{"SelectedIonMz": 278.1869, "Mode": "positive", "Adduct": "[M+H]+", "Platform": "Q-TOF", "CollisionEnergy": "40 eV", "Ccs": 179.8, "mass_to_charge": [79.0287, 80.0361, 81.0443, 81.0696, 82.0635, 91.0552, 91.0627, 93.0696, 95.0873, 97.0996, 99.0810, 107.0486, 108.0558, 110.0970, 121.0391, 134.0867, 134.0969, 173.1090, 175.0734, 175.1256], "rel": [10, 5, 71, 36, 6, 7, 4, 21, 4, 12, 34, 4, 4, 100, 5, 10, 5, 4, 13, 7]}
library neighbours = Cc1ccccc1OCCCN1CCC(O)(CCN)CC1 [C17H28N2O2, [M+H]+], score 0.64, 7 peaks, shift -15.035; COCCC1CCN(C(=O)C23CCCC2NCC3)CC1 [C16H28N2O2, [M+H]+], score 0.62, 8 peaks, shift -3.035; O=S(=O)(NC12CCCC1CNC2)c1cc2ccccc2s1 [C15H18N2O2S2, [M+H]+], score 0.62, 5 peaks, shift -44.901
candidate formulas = C15H23N3O2 (+2.2 ppm), C13H28NO3P (-3.8 ppm), C14H28ClNO2 (-4.4 ppm); 7 CHNOPSFCl formulas within 10 ppm
formula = C15H23N3O2
fragments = 110.0970 C7H12N+, 99.0810 C6H11O+, 93.0696 C7H9+, 81.0696 C6H9+, 81.0443 C4H5N2+
rdbe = 6
smiles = CCCOC1(CNC(=O)c2cnccn2)CCCCC1
